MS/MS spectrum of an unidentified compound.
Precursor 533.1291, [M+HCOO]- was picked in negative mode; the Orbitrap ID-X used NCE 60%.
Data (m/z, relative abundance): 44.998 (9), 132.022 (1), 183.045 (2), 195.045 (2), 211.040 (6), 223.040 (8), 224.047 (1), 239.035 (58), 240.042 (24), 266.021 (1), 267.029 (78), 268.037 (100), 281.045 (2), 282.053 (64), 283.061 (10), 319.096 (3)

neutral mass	488.1319
precursor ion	C25H25O13-
fragments	282.053 C16H10O5-, 268.037 C15H8O5-, 267.029 C15H7O5-, 240.042 C14H8O4-, 239.035 C14H7O4-
formula	C24H24O11
rdbe	13
class	Isoflavonoid O-glycosides
np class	Shikimates and Phenylpropanoids > Isoflavonoids
groups	ester; phenol; alcohol; methoxy; glycoside; benzene ring
smiles	COc1cc2c(=O)c(-c3ccc(O)cc3)coc2cc1OC1OC(COC(C)=O)C(O)C(O)C1O
name	6''-O-ACETYLGLYCITIN
main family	Fabaceae
